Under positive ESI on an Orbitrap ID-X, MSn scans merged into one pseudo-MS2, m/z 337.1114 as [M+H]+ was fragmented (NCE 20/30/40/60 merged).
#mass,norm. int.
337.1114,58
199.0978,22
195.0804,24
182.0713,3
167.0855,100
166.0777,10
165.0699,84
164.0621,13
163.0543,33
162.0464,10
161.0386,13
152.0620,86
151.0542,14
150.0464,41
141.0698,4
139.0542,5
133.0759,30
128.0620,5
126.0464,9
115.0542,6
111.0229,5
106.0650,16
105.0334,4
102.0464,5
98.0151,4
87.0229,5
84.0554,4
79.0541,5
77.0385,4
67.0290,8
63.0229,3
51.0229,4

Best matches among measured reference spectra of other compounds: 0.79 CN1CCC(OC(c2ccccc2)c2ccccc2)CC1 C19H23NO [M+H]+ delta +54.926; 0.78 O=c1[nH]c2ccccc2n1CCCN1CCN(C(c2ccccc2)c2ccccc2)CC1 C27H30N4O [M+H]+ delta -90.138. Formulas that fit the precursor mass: C8H20ClF2N6O2P (-0.2 ppm), C10H17F5N4OS (-0.6 ppm), C18H16N4OS (-1.1 ppm), C18H22ClO2P (-1.4 ppm), C12H18ClF5N2O (+4.0 ppm); 38 CHNOPSFCl formulas within 5 ppm. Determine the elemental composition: C18H16N4OS. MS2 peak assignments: 195.0804 C14H11O+, 167.0855 C13H11+, 166.0777 C13H10+, 165.0699 C13H9+, 87.0229 C7H3+. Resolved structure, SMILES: Nc1cc(N)nc(SC(C(=O)c2ccccc2)c2ccccc2)n1.
